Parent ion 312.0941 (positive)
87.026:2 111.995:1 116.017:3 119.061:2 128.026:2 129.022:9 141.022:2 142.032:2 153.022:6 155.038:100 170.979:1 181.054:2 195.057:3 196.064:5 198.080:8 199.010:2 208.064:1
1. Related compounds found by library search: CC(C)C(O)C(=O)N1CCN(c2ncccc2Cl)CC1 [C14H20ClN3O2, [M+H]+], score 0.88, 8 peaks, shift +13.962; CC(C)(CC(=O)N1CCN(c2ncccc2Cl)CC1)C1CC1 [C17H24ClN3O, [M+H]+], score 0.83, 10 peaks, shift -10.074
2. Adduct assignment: [M+H]+
3. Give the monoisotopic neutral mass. 311.0859
4. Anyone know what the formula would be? C14H18ClN3OS
5. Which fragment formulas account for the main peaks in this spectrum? 198.080 C9H13ClN3+, 155.038 C7H8ClN2+, 129.022 C5H6ClN2+
6. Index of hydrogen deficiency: 7
7. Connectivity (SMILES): C=CCSCC(=O)N1CCN(c2ncccc2Cl)CC1
8. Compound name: 1-[4-(3-chloropyridin-2-yl)piperazin-1-yl]-2-(prop-2-en-1-ylsulfanyl)ethan-1-one
9. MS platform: Bruker timsTOF Pro 2
10. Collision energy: 40 eV
11. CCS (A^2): 163.6
